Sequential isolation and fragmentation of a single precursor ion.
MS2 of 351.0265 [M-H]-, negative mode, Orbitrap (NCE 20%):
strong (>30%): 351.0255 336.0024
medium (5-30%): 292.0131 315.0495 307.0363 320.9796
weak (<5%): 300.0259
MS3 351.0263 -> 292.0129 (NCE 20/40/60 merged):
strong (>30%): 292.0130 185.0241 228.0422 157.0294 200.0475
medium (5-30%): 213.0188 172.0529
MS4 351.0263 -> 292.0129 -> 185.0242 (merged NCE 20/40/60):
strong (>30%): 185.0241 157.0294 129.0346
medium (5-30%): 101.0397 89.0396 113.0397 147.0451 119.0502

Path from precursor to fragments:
C16H12ClO7- -(C2H3O2)-> C14H9ClO5- -(C3H4ClO2)-> C11H5O3-
Top-ranked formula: C16H13ClO7
What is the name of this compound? (1R)-2-chloro-1,7-dihydroxy-3,9-dimethoxy-1-methylbenzo[c]chromene-4,6-dione
What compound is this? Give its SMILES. COC1=C(Cl)C(C)(O)c2c(oc(=O)c3c(O)cc(OC)cc23)C1=O
Natural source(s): Rhizopycnis vagum
